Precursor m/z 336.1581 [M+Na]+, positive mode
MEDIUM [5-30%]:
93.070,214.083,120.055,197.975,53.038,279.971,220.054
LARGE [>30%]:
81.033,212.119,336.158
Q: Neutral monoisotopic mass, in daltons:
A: 313.1678
Q: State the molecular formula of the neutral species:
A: C19H23NO3
Q: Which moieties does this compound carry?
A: amide, benzene ring
Q: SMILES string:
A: CCN(CC)C(=O)c1ccccc1OCCOc1ccccc1
Q: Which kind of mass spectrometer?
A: Orbitrap ID-X
Q: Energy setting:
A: NCE 45%
